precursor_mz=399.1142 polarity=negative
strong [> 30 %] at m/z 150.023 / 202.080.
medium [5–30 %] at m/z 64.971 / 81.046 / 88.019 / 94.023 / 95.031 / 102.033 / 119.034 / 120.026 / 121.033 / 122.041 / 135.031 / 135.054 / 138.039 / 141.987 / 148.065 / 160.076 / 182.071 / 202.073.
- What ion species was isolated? [M+HCOO]-
- Which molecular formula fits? C15H19FN4O3S
- Give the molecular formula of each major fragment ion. 202.080 C11H9FN3-, 150.023 C4H8NO3S-, 122.041 C7H5FN-, 81.046 C4H5N2-, 64.971 HO2S-
- Which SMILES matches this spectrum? Cn1nccc1CNc1ccc(F)c(S(=O)(=O)N2CCOCC2)c1
- Instrument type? Bruker timsTOF Pro 2
- CE: 60 eV
- CCS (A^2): 185.7
